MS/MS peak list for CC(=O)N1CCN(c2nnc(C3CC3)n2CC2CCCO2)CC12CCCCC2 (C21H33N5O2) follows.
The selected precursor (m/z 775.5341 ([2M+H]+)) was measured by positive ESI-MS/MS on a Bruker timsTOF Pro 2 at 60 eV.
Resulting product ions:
294.1917 [29]
303.2173 [8]
346.2605 [75]
388.2708 [100]
CCS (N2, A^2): 280.9
